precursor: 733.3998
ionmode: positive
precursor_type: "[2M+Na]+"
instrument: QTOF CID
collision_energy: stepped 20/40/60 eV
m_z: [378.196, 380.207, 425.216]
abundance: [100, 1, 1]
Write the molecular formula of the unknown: C21H26FN3O
Assign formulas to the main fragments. 378.196 C21H26FN3NaO+
Compute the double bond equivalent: 10
